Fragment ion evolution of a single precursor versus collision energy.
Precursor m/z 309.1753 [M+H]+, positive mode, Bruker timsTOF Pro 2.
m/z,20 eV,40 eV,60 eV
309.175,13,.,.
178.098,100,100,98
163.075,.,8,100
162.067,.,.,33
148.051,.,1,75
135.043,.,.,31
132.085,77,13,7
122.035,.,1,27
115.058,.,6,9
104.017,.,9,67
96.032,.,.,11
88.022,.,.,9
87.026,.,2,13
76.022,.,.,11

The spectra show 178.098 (C9H12N3O+) as the strongest signal at low energy, with 163.075 (C8H9N3O+) taking its place at high energy.
- Fragment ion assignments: 178.098 C9H12N3O+; 163.075 C8H9N3O+; 162.067 C8H8N3O+; 148.051 C7H6N3O+; 135.043 C6H5N3O+; 132.085 C6H14NS+; 122.035 C5H4N3O+; 104.017 C3H6NOS+
- Molecular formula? C15H24N4OS
- SMILES: CC1CCSCCN1C(=O)Nc1ccc(C(C)(C)C)nn1
